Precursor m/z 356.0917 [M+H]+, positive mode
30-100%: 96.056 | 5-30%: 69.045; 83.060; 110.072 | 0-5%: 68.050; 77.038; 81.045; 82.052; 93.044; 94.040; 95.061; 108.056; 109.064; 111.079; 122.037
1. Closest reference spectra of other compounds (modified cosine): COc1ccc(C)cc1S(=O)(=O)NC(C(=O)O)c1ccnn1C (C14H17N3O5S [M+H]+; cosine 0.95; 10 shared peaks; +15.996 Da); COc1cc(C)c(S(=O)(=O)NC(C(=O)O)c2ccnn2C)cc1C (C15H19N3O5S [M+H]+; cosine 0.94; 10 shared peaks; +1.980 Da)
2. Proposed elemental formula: C14H17N3O6S
3. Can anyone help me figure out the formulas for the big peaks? 110.072 C5H8N3+, 96.056 C4H6N3+, 95.061 C5H7N2+, 83.060 C4H7N2+, 82.052 C4H6N2+, 81.045 C4H5N2+, 69.045 C3H5N2+
4. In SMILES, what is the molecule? COc1cc(OC)cc(S(=O)(=O)NC(C(=O)O)c2ccnn2C)c1
5. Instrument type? Bruker timsTOF Pro 2
6. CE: 60 eV
7. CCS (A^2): 183.5
